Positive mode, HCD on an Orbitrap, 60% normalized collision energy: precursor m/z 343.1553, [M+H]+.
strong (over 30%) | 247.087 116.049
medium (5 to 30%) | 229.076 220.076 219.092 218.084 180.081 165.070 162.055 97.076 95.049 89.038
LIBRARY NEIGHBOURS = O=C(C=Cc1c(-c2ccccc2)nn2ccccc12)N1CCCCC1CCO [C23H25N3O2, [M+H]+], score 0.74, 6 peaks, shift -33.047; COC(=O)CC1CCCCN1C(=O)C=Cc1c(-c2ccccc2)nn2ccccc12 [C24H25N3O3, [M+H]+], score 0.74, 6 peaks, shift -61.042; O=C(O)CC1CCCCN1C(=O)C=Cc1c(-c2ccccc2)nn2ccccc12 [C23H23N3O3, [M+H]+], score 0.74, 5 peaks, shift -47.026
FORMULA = C21H18N4O
GROUPS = benzene ring, pyrazole
NAME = 1-[(1,5-diphenyl-1H-pyrazol-4-yl)carbonyl]-3,5-dimethyl-1H-pyrazole
SMILES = Cc1cc(C)n(C(=O)c2cnn(-c3ccccc3)c2-c2ccccc2)n1
